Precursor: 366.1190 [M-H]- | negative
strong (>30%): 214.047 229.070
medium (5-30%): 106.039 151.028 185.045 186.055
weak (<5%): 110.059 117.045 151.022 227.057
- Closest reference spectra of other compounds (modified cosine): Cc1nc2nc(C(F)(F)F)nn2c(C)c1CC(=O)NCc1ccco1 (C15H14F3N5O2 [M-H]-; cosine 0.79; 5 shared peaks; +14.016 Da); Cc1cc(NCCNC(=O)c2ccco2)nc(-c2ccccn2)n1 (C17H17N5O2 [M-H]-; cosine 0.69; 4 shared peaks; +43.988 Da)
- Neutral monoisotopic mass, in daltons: 367.1256
- Possible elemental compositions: C11H22FN7O2S2 (+0.6 ppm), C11H19F6N5S (-0.7 ppm), C16H16F3N5O2 (+1.8 ppm), C9H24F2N5O4PS (+2.2 ppm); 90 CHNOPSFCl formulas within 10 ppm
- Elemental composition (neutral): C16H16F3N5O2
- Main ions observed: 229.070 C9H8F3N4-, 110.059 C6H8NO-
- Elucidated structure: Cc1nc2nc(C(F)(F)F)nn2c(C)c1CC(=O)N(C)Cc1ccco1
- Instrument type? Bruker timsTOF Pro 2
- Which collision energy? 60 eV
- Collision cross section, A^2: 176.7
